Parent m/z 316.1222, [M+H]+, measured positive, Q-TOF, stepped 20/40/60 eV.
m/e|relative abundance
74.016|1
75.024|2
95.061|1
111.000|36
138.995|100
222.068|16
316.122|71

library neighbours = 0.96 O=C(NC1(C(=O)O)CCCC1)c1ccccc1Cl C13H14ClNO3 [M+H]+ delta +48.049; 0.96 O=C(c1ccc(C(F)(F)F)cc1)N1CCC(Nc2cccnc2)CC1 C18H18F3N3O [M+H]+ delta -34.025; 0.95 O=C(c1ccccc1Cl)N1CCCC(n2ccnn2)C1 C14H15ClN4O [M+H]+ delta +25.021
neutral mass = 315.1138
formula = C17H18ClN3O
fragments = 222.068 C12H13ClNO+, 138.995 C7H4ClO+, 111.000 C6H4Cl+
rdbe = 10
smiles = O=C(c1ccc(Cl)cc1)N1CCC(Nc2cccnc2)CC1
